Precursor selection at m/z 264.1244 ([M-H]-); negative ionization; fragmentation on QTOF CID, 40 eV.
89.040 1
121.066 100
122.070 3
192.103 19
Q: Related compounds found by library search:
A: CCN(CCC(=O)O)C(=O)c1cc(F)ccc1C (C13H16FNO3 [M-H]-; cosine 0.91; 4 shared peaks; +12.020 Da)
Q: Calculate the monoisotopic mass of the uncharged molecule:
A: 265.1314
Q: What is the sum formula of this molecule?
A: C14H19NO4
Q: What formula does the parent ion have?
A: C14H18NO4-
Q: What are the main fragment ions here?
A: 192.103 C11H14NO2-; 121.066 C8H9O-
Q: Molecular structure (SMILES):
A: CCN(CCC(=O)O)C(=O)c1ccc(COC)cc1
